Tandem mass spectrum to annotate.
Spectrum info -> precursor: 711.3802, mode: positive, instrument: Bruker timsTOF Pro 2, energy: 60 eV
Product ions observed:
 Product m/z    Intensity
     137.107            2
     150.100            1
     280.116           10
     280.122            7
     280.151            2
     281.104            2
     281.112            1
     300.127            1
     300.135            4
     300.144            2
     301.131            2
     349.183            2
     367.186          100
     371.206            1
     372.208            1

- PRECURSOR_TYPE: [2M+Na]+
- Neutral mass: 344.1961
- Write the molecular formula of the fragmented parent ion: C34H48N12NaO4+
- Assign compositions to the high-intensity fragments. 367.186 C17H24N6NaO2+, 280.116 C13H15N5NaO+
- Determine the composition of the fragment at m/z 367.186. C17H24N6NaO2+
- Assigned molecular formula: C17H24N6O2
- Output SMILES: CN(C)C(=O)CC1(O)CCCN(c2ncnc3c2ncn3C2CC2)C1
